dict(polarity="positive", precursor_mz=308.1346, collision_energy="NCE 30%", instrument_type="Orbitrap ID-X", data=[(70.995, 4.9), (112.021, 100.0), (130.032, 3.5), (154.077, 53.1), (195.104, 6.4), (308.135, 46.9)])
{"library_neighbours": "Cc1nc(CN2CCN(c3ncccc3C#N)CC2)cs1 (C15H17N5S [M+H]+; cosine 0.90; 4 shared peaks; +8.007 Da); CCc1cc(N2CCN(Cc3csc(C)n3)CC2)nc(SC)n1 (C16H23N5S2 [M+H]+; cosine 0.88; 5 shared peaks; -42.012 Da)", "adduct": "[M+H]+", "formula": "C14H18FN5S", "fragments": "195.104 C9H12FN4+, 154.077 C7H9FN3+, 112.021 C5H6NS+", "smiles": "c1(C)ncnc(N2CCN(Cc3csc(C)n3)CC2)c1F"}
